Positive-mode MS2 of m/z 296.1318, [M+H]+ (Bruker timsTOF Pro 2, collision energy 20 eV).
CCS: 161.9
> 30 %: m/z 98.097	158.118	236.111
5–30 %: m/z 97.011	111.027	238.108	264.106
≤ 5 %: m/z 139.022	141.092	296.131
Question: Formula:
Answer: C15H21NO3S
Question: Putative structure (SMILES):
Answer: COC(=O)C1(NC(=O)CCc2ccsc2)CCCCC1
